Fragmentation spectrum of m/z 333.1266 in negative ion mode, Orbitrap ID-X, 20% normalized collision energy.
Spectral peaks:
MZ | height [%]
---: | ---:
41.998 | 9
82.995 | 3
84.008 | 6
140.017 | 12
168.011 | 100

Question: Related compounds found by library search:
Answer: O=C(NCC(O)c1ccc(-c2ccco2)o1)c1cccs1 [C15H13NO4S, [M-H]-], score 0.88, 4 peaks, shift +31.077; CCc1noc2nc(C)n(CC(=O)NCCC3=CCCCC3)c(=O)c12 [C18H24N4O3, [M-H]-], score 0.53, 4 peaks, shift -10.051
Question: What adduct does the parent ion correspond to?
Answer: [M-H]-
Question: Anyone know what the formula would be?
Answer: C17H22N2O3S
Question: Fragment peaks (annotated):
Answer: 84.008 C3H2NO2-, 82.995 C4H3S-, 41.998 CNO-
Question: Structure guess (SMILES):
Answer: CCCCOc1ccc(NC(=O)NCC(O)c2cccs2)cc1
